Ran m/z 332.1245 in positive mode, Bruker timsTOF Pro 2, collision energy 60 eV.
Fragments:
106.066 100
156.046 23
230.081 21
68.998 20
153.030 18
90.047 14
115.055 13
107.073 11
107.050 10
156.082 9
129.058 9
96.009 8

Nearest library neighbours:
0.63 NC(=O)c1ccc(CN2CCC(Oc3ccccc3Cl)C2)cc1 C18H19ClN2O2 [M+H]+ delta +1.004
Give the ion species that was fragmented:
[M+H]+
Neutral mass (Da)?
331.1168
Identify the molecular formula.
C16H17N3O5
Determine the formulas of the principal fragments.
153.030 C6H5N2O3+, 106.066 C7H8N+, 68.998 C3HO2+
Structure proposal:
CC(Cc1ccc(NC(=O)c2c[nH]c(=O)n(C)c2=O)cc1)C(=O)O
